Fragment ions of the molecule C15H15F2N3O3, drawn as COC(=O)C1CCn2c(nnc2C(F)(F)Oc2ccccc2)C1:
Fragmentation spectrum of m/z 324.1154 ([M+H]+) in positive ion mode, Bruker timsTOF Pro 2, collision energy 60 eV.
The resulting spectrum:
strong (>30%): 77.0387 170.0531 172.0687 148.0515
medium (5-30%): 152.0622 78.0338 92.0495 168.0573 145.0402 80.0497 117.0449 65.0388
Collision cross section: 169.8
